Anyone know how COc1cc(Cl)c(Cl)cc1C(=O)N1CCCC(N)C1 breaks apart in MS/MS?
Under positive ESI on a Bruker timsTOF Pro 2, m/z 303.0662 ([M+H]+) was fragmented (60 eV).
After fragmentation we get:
202.9674:20[C8H5Cl2O2+] 187.9436:21[C7H2Cl2O2+] 159.9483:100[C6H2Cl2O+] 144.9614:26[C6H3Cl2+] 131.9536:17[C5H2Cl2+] 111.0002:8[C6H4Cl+] 108.9844:11[C6H2Cl+] 96.9843:11
